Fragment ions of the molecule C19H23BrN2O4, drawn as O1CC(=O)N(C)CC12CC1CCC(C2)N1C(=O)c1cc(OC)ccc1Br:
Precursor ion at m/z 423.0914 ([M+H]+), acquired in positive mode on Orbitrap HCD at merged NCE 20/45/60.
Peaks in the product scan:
79.0538; I=3
105.0695; I=16
124.0514; I=8
126.0546; I=4
136.1118; I=8
194.1174; I=4
212.9545; I=99
423.0909; I=100
